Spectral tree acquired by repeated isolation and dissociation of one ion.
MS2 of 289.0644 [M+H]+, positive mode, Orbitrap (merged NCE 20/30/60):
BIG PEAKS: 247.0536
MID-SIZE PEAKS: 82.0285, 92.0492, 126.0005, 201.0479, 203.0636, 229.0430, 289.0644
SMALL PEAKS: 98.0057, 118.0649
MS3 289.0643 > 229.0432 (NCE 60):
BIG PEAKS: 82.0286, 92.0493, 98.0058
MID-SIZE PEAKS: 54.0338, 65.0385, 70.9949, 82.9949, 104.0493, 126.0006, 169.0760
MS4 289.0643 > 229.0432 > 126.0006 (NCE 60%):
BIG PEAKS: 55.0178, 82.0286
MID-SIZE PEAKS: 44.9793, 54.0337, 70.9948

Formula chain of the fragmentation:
C14H13N2O3S+ -(C2H4O2)-> C12H9N2OS+ -(C7H5N)-> C5H4NOS+
Formula	C14H12N2O3S
Smiles	CC(=O)N(c1ccccc1)c1nc(C=CC(=O)O)cs1
